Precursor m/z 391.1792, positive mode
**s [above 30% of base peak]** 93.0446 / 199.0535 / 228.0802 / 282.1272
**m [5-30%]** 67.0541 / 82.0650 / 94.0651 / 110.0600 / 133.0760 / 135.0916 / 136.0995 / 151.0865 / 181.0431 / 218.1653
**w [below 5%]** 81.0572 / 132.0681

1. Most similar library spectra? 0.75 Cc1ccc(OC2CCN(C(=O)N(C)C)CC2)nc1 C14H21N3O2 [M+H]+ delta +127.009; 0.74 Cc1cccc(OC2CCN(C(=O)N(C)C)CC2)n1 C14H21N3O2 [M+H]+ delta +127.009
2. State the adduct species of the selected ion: [M+H]+
3. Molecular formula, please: C19H26N4O3S
4. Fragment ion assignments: 282.1272 C13H20N3O2S+; 228.0802 C9H14N3O2S+; 199.0535 C8H11N2O2S+
5. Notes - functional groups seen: sulfonamide, pyridine, piperidine, pyrazole
6. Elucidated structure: Cn1nc2c(c1S(=O)(=O)N1CCC(Oc3ncccc3C)CC1)CCCC2
7. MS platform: Orbitrap ID-X
8. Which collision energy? merged NCE 20/30/60
